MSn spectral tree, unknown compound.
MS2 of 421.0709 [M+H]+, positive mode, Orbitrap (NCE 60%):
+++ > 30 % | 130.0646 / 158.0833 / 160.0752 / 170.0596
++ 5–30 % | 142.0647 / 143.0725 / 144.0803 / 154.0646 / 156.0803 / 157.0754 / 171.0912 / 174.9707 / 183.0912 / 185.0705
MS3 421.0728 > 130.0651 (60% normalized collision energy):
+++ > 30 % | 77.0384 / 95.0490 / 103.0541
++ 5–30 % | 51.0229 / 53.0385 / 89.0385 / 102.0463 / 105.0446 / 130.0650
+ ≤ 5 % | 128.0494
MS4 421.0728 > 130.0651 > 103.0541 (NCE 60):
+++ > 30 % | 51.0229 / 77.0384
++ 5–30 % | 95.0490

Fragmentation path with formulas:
C20H19Cl2N2O4+ -(C11H11Cl2NO4)-> C9H8N+ -(CHN)-> C8H7+
Formula	C20H18Cl2N2O4
Smiles	COC(=O)C(Cc1c[nH]c2ccccc12)NC(=O)COc1ccc(Cl)cc1Cl
